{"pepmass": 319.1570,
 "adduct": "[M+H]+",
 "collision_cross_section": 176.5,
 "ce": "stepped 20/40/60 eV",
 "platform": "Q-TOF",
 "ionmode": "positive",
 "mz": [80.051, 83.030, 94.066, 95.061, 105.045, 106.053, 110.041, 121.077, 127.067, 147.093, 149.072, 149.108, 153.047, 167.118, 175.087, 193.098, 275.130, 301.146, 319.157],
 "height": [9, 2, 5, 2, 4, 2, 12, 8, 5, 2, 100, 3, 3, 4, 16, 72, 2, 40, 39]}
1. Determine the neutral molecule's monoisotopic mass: 318.1492
2. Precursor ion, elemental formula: C16H20FN4O2+
3. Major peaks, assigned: 301.146 C16H18FN4O+; 193.098 C10H13N2O2+; 110.041 C6H5FN+
4. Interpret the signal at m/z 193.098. C10H13N2O2+
5. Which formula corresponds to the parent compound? C16H19FN4O2
6. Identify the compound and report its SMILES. CC1Cc2c(nn(C)c2C(=O)NCc2ncccc2F)C(C)O1
